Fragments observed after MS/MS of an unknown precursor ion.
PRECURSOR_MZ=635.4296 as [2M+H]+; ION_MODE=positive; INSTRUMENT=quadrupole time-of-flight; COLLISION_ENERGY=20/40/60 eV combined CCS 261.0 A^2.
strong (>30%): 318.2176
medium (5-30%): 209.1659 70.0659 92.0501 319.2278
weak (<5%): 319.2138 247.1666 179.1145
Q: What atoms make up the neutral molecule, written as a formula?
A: C18H27N3O2
Q: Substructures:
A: amide; secondary amine; pyridine
Q: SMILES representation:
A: CC(=O)NC1CCC(NC2CCCOC2c2ccncc2)CC1
